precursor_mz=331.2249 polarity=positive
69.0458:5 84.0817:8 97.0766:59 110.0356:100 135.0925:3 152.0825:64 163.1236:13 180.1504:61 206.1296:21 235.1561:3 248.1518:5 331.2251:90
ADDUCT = [M+H]+
CANDIDATE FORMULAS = C17H26N6O (+2.5 ppm), C15H31N4O2P (-2.5 ppm), C22H28F2 (+5.2 ppm); 17 CHNOPSFCl formulas within 10 ppm
FORMULA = C17H26N6O
SMILES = CCn1ccnc1C1CCCCN1C(=O)c1cnn(C(C)C)c1N
INSTRUMENT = Bruker timsTOF Pro 2
COLLISION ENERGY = stepped 20/40/60 eV
CCS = 182.6
